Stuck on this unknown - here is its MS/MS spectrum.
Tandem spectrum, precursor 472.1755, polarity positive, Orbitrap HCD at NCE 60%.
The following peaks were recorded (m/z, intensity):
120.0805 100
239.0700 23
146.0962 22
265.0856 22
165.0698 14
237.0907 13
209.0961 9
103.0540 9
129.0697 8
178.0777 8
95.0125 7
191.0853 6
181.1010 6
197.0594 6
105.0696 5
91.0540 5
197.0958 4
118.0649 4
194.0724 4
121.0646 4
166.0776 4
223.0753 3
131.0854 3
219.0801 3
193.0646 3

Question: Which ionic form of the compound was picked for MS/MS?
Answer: [M+H]+
Question: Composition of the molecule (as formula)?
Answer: C28H25NO6
Question: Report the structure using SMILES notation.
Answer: COC(=O)C(Cc1ccccc1)NC(=O)C(C)Oc1ccc2c(-c3ccccc3)cc(=O)oc2c1
Question: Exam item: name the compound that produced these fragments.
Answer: EiM07-19709
